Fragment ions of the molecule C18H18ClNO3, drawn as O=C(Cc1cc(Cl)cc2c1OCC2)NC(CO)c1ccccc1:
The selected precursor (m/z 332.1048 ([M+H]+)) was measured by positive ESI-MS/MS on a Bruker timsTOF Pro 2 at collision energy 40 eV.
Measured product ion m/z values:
77.039; 0.056 C6H5+ | 79.054; 0.051 C6H7+ | 91.054; 0.032 C7H7+ | 93.070; 0.023 C7H9+ | 103.055; 0.460 C8H7+ | 120.081; 0.110 C8H10N+ | 121.065; 0.147 C8H9O+ | 132.057; 0.020 | 139.031; 0.110 C8H8Cl+ | 167.027; 1.000 C9H8ClO+
CCS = 174.4
